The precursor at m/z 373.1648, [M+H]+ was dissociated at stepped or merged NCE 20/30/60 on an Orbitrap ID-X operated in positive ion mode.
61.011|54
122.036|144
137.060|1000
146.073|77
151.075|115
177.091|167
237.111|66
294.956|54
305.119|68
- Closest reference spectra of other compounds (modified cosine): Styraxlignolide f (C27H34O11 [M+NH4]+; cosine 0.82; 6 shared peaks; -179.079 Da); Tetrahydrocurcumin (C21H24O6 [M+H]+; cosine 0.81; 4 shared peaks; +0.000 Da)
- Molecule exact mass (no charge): 372.1573
- So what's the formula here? C21H24O6
- Formula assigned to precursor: C21H25O6+
- Major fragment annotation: 237.111 C13H17O4+; 177.091 C11H13O2+; 151.075 C9H11O2+; 137.060 C8H9O2+; 122.036 C7H6O2+
- Compound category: Lignans, neolignans and related compounds > Furanoid lignans > Tetrahydrofuran lignans
- Which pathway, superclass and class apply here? Shikimates and Phenylpropanoids; Lignans; Dibenzylbutyrolactone lignans
- Name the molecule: Arctigenin
- Structure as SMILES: COc1cc(CC2C(=O)OCC2Cc2ccc(OC)c(OC)c2)ccc1O
- What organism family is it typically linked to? Asteraceae
